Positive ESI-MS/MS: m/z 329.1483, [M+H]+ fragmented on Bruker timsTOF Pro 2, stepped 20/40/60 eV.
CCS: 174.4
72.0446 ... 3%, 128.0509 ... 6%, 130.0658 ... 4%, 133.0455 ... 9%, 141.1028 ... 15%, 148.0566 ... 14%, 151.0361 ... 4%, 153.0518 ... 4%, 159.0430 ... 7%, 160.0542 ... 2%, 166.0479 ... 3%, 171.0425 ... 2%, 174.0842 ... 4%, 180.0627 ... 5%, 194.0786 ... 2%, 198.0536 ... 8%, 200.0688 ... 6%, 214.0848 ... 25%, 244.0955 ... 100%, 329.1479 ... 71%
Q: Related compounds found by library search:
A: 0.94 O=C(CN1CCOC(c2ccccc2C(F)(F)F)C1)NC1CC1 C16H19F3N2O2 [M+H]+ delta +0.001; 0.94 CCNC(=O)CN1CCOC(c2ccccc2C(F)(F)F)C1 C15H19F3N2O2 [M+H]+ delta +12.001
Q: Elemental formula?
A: C16H19F3N2O2
Q: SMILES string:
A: c1(C2CN(CC(=O)NCC=C)CCO2)ccccc1C(F)(F)F
